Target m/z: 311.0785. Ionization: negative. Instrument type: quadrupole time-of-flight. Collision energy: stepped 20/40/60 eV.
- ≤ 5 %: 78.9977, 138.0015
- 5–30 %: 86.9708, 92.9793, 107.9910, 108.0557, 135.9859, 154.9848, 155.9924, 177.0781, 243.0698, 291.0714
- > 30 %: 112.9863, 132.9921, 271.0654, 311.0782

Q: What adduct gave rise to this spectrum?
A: [M-H]-
Q: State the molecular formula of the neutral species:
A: C13H14F2N4OS
Q: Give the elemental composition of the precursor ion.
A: C13H13F2N4OS-
Q: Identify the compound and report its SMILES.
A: N(C(=O)c1ccsc1C(F)F)C1CCc2nc(C)nn2C1
